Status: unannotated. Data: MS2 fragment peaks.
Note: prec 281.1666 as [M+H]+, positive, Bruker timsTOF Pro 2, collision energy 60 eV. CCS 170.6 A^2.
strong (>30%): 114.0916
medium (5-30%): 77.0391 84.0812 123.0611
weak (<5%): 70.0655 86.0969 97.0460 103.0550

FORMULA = C15H21FN2O2
SMILES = N(Cc1ccc(F)c(C)c1)C(=O)C(C)N1CCOCC1
